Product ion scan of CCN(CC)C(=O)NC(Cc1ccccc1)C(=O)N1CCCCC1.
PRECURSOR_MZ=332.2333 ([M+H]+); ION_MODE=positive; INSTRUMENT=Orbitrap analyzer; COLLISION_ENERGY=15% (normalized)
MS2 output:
Abundant, >30%: [219.149 [C13H19N2O+] 247.144 [C14H19N2O2+]]
Less abundant, 5-30%: [86.096 [C5H12N+]]
Low abundance, <5%: [100.076 [C5H10NO+]]
